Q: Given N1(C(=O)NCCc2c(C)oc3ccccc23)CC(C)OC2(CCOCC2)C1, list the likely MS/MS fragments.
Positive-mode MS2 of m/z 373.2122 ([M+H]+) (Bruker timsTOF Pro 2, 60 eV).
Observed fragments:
{"mass_to_charge": [77.039, 79.055, 84.045, 91.055, 94.065, 97.065, 108.081, 111.068, 115.055, 116.062, 124.112, 129.070, 131.049, 131.086, 144.057, 159.081],
 "I": [34, 45, 29, 86, 27, 92, 36, 46, 30, 25, 40, 27, 61, 78, 35, 100]}
CCS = 187.3
